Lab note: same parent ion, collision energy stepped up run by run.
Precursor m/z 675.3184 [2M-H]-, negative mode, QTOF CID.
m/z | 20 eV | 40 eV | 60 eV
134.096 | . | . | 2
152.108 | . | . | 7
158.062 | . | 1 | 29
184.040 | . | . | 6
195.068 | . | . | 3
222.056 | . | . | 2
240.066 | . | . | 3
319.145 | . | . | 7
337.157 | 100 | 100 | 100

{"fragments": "337.157 C20H21N2O3-, 158.062 C10H8NO-", "formula": "C20H22N2O3", "smiles": "CC(C)(C)c1cnc(CCC(=O)Nc2cccc3ccc(O)cc23)o1", "name": "3-(5-tert-butyl-1,3-oxazol-2-yl)-N-(7-hydroxynaphthalen-1-yl)propanamide"}
